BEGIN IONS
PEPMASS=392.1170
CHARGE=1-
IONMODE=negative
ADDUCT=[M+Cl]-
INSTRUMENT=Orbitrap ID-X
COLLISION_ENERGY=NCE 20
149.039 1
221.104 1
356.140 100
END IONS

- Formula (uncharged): C14H23N5O4S
- Give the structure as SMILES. Cn1c(N2CCC(NS(=O)(=O)N3CCCC3)C2)cc(=O)n(C)c1=O
